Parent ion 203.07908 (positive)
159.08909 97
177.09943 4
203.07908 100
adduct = [M+Na]+
candidate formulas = C9H12N2O2 (-0.1 ppm), C4H13ClN6 (+4.6 ppm)
formula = C9H12N2O2
fragments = 159.08909 C8H12N2Na+
neutral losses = CO2 (carbon dioxide) to 159.08909
groups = carboxylic acid, imidazole
smiles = CC1CCCc2nc(C(=O)O)cn21
instrument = Orbitrap ID-X
collision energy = stepped or merged NCE 20/30/60
